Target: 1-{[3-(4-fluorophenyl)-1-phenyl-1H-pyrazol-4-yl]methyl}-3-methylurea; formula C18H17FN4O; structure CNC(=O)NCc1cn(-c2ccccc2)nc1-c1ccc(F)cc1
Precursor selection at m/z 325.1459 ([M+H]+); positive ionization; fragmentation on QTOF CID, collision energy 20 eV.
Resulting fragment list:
**STRONG (>30%)** 239.0986 [C15H12FN2+]	251.0990 [C16H12FN2+]	325.1466 [C18H18FN4O+]
**MEDIUM (5-30%)** 294.1048 [C17H13FN3O+]
CCS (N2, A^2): 181.0
